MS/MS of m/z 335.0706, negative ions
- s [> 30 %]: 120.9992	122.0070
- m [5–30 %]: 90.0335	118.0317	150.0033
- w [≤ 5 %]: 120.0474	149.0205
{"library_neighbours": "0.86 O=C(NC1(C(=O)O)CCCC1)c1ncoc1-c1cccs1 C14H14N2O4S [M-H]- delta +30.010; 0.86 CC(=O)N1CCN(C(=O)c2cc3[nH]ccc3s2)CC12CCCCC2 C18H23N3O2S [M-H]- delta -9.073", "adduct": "[M-H]-", "formula": "C15H16N2O5S", "fragments": "150.0033 C7H4NOS-; 122.0070 C6H4NS-; 120.9992 C6H3NS-; 90.0335 C6H4N-", "smiles": "O=C(O)CN(C(=O)c1ncoc1-c1cccs1)C1CCOCC1", "instrument": "Bruker timsTOF Pro 2", "collision_energy": "60 eV", "ccs": "188.2"}
